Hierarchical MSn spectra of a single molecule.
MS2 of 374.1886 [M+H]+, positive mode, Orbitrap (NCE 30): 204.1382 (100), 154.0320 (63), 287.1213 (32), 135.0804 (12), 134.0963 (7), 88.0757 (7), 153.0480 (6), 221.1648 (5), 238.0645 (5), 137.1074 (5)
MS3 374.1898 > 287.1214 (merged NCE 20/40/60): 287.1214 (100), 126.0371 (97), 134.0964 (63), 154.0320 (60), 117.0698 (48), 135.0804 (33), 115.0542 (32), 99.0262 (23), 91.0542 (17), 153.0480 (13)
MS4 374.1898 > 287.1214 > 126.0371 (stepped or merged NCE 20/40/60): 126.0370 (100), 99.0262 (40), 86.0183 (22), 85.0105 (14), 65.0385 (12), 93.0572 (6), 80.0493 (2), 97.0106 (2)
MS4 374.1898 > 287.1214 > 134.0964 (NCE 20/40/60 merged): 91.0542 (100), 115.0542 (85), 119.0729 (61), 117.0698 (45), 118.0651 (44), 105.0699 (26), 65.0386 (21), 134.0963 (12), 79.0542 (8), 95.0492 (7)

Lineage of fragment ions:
C20H28N3O2S+ -(C4H9NO)-> C16H19N2OS+ -(C10H11NO)-> C6H8NS+
C20H28N3O2S+ -(C4H9NO)-> C16H19N2OS+ -(C7H7NOS)-> C9H12N+
Best-fit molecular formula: C20H27N3O2S
Identify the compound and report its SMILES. CCc1csc(CC(=O)NC(CN2CCOCC2)c2ccc(C)cc2)n1
